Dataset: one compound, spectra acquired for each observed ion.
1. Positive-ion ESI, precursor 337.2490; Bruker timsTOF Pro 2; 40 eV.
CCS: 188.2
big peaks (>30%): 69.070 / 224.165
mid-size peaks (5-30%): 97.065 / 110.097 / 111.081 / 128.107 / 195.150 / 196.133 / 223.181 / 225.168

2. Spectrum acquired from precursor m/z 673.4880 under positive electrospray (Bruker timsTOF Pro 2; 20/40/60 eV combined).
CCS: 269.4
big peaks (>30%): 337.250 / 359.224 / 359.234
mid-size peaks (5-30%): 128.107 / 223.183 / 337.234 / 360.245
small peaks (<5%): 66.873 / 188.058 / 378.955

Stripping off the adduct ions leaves 336.2417 from 337.2490 as [M+H]+; 336.2404 from 673.4880 as [2M+H]+.
formula: C19H32N2O3
fragments: from the [M+H]+ precursor, 224.165 C13H22NO2+, 223.181 C13H23N2O+, 128.107 C7H14NO+, 97.065 C6H9O+, 69.070 C5H9+
smiles: N(CC1(CNC(=O)C2(C)CCC2)CCOCC1)C(=O)C1(C)CCC1
name: 1-methyl-N-[(4-{[(1-methylcyclobutyl)formamido]methyl}oxan-4-yl)methyl]cyclobutane-1-carboxamide
